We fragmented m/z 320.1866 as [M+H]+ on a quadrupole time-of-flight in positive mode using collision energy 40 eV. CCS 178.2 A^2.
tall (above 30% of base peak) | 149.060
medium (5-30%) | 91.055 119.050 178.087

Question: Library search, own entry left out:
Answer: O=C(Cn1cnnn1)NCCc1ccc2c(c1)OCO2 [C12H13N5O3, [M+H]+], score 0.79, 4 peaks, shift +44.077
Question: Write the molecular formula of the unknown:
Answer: C18H25NO4
Question: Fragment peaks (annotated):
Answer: 178.087 C10H12NO2+, 149.060 C9H9O2+, 119.050 C8H7O+
Question: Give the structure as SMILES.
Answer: COC(=O)c1cccc(CN2CC(O)C(O)CC23CCCC3)c1
